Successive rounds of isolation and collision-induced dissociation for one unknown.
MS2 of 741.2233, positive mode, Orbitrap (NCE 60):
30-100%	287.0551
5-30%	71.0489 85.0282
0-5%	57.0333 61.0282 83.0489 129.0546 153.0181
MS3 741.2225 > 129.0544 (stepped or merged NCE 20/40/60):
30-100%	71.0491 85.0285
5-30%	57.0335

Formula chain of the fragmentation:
C33H41O19+ -(C27H32O16)-> C6H9O3+
{"adduct": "[M+H]+", "formula": "C33H40O19", "class": "Flavonoid glycosides", "np_class": "Shikimates and Phenylpropanoids > Flavonoids", "smiles": "CC1OC(OCC2OC(Oc3c(-c4ccc(O)cc4)oc4cc(O)cc(O)c4c3=O)C(OC3OC(C)C(O)C(O)C3O)C(O)C2O)C(O)C(O)C1O", "name": "Clitorin", "reported_from": "Lysimachia nummularia, Lysimachia fortunei, Lysimachia christinae, Ginkgo biloba and 10 more"}
